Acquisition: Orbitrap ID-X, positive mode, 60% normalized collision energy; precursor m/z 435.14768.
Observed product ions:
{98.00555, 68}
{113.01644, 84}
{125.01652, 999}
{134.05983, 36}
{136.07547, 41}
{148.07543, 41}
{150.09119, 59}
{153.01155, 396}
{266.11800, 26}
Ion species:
[M+H]+
What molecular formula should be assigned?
C23H22N4O3S
Structure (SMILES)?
c1cnc(SCC(=O)N2N=C(c3ccc(OC)cc3)CC2c2ccc(OC)cc2)nc1
